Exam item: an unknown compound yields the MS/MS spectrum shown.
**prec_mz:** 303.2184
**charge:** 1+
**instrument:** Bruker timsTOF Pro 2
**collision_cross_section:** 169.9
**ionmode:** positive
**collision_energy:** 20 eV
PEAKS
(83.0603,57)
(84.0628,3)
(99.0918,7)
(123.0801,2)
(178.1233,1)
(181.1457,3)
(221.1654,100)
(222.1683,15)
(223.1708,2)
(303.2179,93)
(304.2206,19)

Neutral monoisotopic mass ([M+H]+): 303.2184 - 1.0073 = 302.2111 Da
Mass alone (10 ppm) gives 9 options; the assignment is C17H26N4O, error +1.5 ppm, RDBE 7.
Fragment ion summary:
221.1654 C13H21N2O+, loss of C4H6N2
99.0918 C5H11N2+, loss of C12H16N2O
83.0603 C4H7N2+, loss of C13H20N2O
Best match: 2-(cyclohex-1-en-1-yl)-1-[4-methyl-3-(1-methyl-1H-imidazol-2-yl)piperazin-1-yl]ethan-1-one (C17H26N4O), SMILES CN1CCN(C(=O)CC2=CCCCC2)CC1c1nccn1C
